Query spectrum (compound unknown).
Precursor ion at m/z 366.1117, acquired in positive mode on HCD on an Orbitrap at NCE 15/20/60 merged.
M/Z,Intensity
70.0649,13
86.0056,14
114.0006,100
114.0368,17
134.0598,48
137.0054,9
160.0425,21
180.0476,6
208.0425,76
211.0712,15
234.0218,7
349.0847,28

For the [M+H]+ case the neutral comes to 366.1117 - 1.0073 = 365.1044 Da.
For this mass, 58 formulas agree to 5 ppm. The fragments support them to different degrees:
C14H21F2N3O2S2 +0.3 ppm, 100%
C16H19N3O5S -0.3 ppm, 100%
C10H20N7O4PS +2.5 ppm, 100%
Result: C16H19N3O5S (-0.3 ppm, RDBE 9). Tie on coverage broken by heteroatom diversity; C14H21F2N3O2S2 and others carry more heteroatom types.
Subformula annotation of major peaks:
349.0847 C16H17N2O5S+, loss of ammonia (H3N)
208.0425 C10H10NO2S+, loss of C6H10N2O3
160.0425 C6H10NO2S+, loss of C10H10N2O3
134.0598 C8H8NO+, loss of C8H12N2O4S
114.0006 C4H4NOS+, loss of C12H16N2O4
Which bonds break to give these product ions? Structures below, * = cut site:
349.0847 *C(C(=O)NC1C(=O)N2C1SC(C)(C)C2C(=O)O)c1ccc(O)cc1
160.0425 *C1SC(C)(C)C(C(=O)O)N1*
134.0598 *C(=O)C(N)c1ccc(*)cc1
Answer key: amoxicillin (C16H19N3O5S); SMILES CC1(C)SC2C(NC(=O)C(N)c3ccc(O)cc3)C(=O)N2C1C(=O)O
Name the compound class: Lactams / Beta lactams
Occurrence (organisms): Podophyllum peltatum, Arundo donax
